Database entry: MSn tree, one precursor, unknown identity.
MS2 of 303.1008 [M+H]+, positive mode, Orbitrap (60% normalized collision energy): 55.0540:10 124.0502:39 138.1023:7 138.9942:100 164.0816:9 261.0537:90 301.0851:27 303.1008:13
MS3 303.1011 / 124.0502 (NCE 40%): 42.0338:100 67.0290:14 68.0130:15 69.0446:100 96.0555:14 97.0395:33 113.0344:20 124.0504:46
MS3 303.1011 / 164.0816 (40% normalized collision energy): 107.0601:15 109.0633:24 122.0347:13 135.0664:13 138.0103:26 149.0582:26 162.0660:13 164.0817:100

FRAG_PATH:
C15H16ClN4O+, minus C10H10ClN gives C5H6N3O+
1. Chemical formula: C15H15ClN4O
2. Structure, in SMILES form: O=C(Nc1cnc(N2CCCC2)nc1)c1cccc(Cl)c1
3. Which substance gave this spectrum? 3-CHLORO-N-[2-(PYRROLIDIN-1-YL)PYRIMIDIN-5-YL]BENZAMIDE
